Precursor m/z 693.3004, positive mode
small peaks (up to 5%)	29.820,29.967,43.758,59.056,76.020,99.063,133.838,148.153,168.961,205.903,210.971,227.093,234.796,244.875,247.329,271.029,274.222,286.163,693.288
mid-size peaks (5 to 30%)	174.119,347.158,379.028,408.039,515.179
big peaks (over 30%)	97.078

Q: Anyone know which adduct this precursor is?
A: [2M+H]+
Q: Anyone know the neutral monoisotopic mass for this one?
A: 346.1463
Q: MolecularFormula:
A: C17H22N4O2S
Q: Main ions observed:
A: 97.078 C5H9N2+; 76.020 C2H6NS+
Q: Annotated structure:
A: C=Cc1ccc(S(=O)(=O)N2CCN(C)C(c3nccn3C)C2)cc1
Q: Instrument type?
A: Bruker timsTOF Pro 2
Q: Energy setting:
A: 40 eV
Q: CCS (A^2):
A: 242.7
